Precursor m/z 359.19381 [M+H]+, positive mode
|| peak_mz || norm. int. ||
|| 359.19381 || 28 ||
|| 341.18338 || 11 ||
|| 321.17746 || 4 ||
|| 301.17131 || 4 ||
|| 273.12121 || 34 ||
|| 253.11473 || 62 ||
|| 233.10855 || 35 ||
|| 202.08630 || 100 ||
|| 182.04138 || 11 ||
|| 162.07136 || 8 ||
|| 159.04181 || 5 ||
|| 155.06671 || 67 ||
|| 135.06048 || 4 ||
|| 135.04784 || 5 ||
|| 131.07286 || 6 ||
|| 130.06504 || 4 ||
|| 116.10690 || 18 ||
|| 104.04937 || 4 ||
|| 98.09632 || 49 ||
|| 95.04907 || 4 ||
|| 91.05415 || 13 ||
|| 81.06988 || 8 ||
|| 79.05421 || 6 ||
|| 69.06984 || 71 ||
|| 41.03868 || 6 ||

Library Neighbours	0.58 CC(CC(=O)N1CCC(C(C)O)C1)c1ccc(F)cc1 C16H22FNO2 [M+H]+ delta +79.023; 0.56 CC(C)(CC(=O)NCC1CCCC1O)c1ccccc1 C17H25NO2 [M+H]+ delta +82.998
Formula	C18H25F3N2O2
Diagnostic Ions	91.05415 = benzyl/tropylium
Smiles	CC(CCNC(=O)N1CC(C(C)(C)O)C1)c1cccc(C(F)(F)F)c1
Instrument	Orbitrap ID-X, MSn scans merged into one pseudo-MS2
Collision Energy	merged NCE 20/30/40/60
